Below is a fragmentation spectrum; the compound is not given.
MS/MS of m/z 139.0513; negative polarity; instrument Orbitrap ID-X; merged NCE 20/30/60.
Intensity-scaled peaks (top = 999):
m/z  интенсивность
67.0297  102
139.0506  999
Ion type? [M-H]-. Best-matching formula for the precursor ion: C6H7N2O2-. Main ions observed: 67.0297 C3H3N2-. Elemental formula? C6H8N2O2. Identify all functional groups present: carboxylic acid, pyrazole. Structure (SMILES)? CC(C(=O)O)n1cccn1.
